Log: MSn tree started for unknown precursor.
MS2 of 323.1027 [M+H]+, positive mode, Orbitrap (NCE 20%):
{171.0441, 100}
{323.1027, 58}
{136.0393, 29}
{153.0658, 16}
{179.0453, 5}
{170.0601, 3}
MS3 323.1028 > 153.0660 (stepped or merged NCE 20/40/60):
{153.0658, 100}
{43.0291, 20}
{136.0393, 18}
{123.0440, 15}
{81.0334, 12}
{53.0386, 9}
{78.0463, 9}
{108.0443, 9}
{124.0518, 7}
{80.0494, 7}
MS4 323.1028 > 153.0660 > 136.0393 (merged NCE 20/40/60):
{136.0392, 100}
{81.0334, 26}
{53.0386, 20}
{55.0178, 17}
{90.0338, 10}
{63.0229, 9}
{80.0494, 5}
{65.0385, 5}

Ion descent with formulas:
C18H15N2O4+ -(C11H6O2)-> C7H9N2O2+ -(H3N)-> C7H6NO2+
Question: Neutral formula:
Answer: C18H14N2O4
Question: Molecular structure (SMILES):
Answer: c1c(C=NNC(=O)c2cc3ccccc3cc2O)ccc(O)c1O
Question: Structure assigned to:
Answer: Dynasore
